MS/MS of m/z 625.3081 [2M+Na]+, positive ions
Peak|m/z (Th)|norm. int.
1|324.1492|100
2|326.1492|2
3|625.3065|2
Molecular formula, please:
C17H20FN3O
Instrument:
Bruker timsTOF Pro 2
CE:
20 eV
Collision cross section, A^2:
268.6
